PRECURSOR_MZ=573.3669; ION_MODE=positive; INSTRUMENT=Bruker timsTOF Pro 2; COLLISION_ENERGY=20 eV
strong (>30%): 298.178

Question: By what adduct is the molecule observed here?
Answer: [2M+Na]+
Question: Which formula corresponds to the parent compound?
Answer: C17H25NO2
Question: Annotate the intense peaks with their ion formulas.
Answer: 298.178 C17H25NNaO2+
